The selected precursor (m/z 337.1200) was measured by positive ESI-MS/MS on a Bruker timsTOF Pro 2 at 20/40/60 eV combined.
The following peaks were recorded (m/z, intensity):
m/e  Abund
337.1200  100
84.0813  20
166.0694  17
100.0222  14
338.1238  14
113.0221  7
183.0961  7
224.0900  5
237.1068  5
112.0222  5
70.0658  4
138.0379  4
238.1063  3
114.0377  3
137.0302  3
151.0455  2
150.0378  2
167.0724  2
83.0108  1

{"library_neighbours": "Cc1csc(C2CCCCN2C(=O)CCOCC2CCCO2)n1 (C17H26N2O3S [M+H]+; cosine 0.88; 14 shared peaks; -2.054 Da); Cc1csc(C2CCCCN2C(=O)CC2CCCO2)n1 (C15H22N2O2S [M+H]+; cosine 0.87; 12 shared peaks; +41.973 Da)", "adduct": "[M+H]+", "neutral_mass": "336.1119", "formula": "C14H19F3N2O2S", "smiles": "n1c(C)csc1C1CCCCN1C(=O)CCOCC(F)(F)F"}
